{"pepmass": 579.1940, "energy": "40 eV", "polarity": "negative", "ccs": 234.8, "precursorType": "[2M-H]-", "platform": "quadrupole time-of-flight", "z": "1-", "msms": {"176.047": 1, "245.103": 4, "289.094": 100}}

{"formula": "C13H14N4O4", "fragments": "289.094 C13H13N4O4-", "smiles": "Cn1nnc2cc(C(=O)N3CCOC(C(=O)O)C3)ccc21", "name": "4-(1-methyl-1H-1,2,3-benzotriazole-5-carbonyl)morpholine-2-carboxylic acid"}
